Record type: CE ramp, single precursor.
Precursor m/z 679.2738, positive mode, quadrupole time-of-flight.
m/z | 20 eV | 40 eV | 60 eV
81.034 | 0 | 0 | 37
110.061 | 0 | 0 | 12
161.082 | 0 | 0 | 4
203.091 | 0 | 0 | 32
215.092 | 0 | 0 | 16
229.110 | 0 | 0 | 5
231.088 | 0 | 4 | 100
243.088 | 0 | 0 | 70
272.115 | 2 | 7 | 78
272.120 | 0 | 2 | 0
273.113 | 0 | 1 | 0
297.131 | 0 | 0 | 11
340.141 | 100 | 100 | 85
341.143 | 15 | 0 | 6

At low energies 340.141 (C17H18N5O3+) dominates the spectrum; 231.088 (C11H11N4O2+) does so at high energies.
{"adduct": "[2M+H]+", "formula": "C17H17N5O3", "smiles": "Cc1n[nH]c2ncc(NC(=O)C3CC(=O)N(Cc4ccco4)C3)cc12"}
